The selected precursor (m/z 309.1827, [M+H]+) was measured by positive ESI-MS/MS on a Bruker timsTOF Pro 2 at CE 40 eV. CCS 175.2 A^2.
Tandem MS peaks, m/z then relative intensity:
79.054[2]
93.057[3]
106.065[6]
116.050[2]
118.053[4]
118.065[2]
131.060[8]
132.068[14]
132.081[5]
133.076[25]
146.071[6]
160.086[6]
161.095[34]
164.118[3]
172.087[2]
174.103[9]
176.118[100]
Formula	C17H20N6
Smiles	Cc1ccnc(N2CCCC2c2ccc(N(C)C)nn2)c1C#N
